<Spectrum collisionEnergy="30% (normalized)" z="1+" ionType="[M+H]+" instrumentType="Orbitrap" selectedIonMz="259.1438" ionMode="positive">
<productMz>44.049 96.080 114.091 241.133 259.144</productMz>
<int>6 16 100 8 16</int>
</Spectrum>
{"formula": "C15H18N2O2", "groups": "alcohol, tertiary amine, benzene ring, piperidine", "smiles": "OC1CCN(Cc2cc(-c3ccccc3)on2)CC1"}
